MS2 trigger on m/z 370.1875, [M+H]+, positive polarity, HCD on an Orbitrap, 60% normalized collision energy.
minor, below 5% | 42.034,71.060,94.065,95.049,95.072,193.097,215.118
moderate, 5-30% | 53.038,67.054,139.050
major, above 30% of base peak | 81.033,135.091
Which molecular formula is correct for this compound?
C19H23N5O3
SMILES:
COc1nn(C)cc1C(=O)N(Cc1ccco1)Cc1nn(C)c2c1CCC2
